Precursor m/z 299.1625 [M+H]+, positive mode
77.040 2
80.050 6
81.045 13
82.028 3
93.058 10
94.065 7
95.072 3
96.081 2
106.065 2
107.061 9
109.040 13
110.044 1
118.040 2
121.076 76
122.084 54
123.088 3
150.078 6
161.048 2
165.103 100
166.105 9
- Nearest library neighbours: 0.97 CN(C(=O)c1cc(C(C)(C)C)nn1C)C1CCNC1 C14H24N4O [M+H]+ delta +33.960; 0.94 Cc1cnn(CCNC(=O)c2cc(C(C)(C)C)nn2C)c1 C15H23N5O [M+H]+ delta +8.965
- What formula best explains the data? C15H18N6O
- Determine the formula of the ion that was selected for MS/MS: C15H19N6O+
- Major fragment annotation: 165.103 C9H13N2O+, 122.084 C7H10N2+, 121.076 C7H9N2+, 109.040 C5H5N2O+, 81.045 C4H5N2+
- Report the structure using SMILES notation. Cn1nc(C(C)(C)C)cc1C(=O)Nc1ccnc2ccnn12
- MS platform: Bruker timsTOF Pro 2
- Energy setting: 60 eV
- CCS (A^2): 179.6
